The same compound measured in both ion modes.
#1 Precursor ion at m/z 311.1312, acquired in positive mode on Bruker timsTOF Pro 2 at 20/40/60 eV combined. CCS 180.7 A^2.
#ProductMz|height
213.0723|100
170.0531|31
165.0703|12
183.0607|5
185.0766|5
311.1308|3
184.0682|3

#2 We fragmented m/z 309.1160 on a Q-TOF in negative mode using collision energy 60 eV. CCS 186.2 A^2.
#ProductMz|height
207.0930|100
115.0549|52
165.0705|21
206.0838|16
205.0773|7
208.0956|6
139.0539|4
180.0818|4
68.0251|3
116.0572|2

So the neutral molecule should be 310.1239 from 311.1312 as [M+H]+, 310.1233 from 309.1160 as [M-H]-.
Neutral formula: C17H15FN4O. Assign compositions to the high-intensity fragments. from the [M+H]+ precursor, 213.0723 C14H10FO+; 185.0766 C13H10F+; 183.0607 C13H8F+; 170.0531 C12H7F+; 165.0703 C13H9+. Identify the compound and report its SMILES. c1(-c2ccc(C)cc2)ccc(C(=O)NCc2nnc[nH]2)c(F)c1.
